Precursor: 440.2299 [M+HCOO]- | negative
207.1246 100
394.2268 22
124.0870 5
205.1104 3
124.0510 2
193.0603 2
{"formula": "C22H29N5O2", "fragments": "394.2268 C22H28N5O2-; 207.1246 C10H15N4O-; 124.0870 C6H10N3-", "smiles": "C1CC(C(NC(=O)N2CCC(Nc3nccc(OC)n3)CC2)c2ccccc2)C1", "instrument": "Bruker timsTOF Pro 2", "collision_energy": "20/40/60 eV combined", "ccs": "217.0"}
